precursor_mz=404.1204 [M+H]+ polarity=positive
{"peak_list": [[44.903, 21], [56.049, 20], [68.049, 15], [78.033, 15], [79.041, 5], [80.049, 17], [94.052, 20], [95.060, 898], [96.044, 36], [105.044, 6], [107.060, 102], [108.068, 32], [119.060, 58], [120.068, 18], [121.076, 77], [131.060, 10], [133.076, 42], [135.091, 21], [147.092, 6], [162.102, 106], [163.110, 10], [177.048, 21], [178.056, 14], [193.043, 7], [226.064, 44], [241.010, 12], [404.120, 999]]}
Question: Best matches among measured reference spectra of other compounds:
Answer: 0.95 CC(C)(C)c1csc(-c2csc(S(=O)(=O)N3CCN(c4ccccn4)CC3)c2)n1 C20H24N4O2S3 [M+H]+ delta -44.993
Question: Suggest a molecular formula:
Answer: C18H21N5O2S2
Question: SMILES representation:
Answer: C1CN(c2ccccn2)CCN1S(=O)(=O)c1cc(-c2ccnn2CC)cs1
Question: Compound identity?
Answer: 1-{[4-(1-ETHYL-1H-PYRAZOL-5-YL)THIOPHEN-2-YL]SULFONYL}-4-(PYRIDIN-2-YL)PIPERAZINE
Question: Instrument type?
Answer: Orbitrap ID-X
Question: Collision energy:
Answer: stepped or merged NCE 20/45/60
